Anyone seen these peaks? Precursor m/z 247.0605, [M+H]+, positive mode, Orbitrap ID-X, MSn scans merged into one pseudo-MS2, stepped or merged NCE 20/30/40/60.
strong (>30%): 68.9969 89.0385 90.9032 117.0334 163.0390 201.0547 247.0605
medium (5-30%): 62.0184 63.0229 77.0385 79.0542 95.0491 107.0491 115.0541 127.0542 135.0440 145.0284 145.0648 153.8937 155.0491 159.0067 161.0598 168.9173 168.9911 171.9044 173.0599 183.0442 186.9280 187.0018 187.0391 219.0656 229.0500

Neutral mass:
246.0528
Candidate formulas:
C9H6F4N4 (+1.5 ppm), C6H16ClN2O4P (-1.6 ppm), C13H10O5 (+1.6 ppm); 12 CHNOPSFCl formulas within 5 ppm
Which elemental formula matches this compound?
C13H10O5
Which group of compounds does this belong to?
Benzenediols
Classify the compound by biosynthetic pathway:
Shikimates and Phenylpropanoids / Styrylpyrones
Functional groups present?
phenol; benzene ring
Any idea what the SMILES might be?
O=c1cc(O)cc(C=Cc2ccc(O)c(O)c2)o1
Compound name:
hispidin
Which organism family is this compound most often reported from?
Hymenochaetaceae
